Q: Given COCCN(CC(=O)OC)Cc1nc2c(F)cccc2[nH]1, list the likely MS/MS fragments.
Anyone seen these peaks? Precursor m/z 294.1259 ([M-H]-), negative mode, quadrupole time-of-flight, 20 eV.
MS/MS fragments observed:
  m/z (Th)     height assignment
  148.0446       23.2   C8H5FN2-
  149.0518       13.8   C8H6FN2-
  176.0631       36.7   C9H7FN3-
  202.0788        6.7  C11H9FN3-
  203.0501        8.2
  234.1050      100.0 C12H13FN3O-
  262.1009       29.3 C13H13FN3O2-
  294.1259        9.6 C14H17FN3O3-
